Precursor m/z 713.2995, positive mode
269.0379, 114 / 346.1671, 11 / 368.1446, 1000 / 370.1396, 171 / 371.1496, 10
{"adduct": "[2M+Na]+", "neutral_mass": "345.1545", "formula": "C15H27N3O2S2", "smiles": "CC1CCCN(S(=O)(=O)NCCc2nc(C(C)(C)C)cs2)C1", "instrument": "Bruker timsTOF Pro 2", "collision_energy": "40 eV", "ccs": "260.7"}
